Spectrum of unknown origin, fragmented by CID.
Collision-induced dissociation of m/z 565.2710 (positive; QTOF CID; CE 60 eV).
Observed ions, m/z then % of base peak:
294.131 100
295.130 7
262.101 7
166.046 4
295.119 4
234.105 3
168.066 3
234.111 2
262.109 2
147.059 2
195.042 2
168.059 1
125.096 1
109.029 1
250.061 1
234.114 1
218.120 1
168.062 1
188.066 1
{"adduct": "[2M+Na]+", "neutral_mass": "271.1420", "precursor_ion": "C26H42N2NaO10+", "fragments": "294.131 C13H21NNaO5+; 166.046 C6H9NNaO3+", "formula": "C13H21NO5", "rdbe": "4", "groups": "carboxylic acid, amide, methoxy, pyrrolidine", "smiles": "COC1(CC(=O)N2CCC(OC)(C(=O)O)C2)CCC1", "name": "3-methoxy-1-[2-(1-methoxycyclobutyl)acetyl]pyrrolidine-3-carboxylic acid"}
